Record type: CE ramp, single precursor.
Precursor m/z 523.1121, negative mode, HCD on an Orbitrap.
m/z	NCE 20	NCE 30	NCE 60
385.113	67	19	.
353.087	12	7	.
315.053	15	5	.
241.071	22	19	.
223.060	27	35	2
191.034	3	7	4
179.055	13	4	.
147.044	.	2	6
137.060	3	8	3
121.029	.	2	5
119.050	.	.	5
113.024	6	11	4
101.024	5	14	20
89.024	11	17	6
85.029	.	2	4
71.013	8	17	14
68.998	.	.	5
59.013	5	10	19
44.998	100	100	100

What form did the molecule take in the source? [M+HCOO]-
Fragmentation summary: 385.113 C17H21O10-; 353.087 C16H17O9-; 315.053 C13H15O7S-; 241.071 C11H13O6-; 223.060 C11H11O5-; 179.055 C6H11O6-; 113.024 C5H5O3-; 101.024 C4H5O3-
Empirical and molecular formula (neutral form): C19H26O12S
Natural-product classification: Terpenoids; Monoterpenoids
Putative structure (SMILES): COC(=O)C1=COC(OC2OC(CO)C(O)C(O)C2O)C2C(COC(=O)SC)=CC(O)C12
What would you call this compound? Paederosidic acid methyl ester
Primary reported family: Rubiaceae
